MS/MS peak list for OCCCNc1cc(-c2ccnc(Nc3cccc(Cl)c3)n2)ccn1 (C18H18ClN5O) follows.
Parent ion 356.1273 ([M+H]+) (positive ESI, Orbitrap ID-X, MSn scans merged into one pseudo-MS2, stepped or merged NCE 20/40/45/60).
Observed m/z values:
large, above 30% of base peak: m/z 310.0857, 356.1270
medium, 5-30%: m/z 245.0823, 246.0900, 281.0592, 296.0702, 298.0856, 338.1169
